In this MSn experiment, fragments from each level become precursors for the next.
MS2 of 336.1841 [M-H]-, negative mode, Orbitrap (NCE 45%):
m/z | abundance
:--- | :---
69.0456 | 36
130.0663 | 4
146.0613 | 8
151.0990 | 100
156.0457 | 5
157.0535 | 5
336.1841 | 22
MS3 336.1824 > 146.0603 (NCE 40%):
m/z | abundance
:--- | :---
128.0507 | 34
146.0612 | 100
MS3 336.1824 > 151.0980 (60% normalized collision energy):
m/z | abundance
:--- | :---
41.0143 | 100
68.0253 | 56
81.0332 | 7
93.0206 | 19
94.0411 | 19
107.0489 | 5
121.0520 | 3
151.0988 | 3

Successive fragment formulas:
C19H22N5O- -(C12H11NO)-> C7H11N4-
What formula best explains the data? C19H23N5O. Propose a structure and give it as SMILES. CCn1cnnc1C1CCCCN1C(=O)Cc1c[nH]c2ccccc12. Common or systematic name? 1-[2-(4-ETHYL-4H-1,2,4-TRIAZOL-3-YL)PIPERIDIN-1-YL]-2-(1H-INDOL-3-YL)ETHAN-1-ONE.
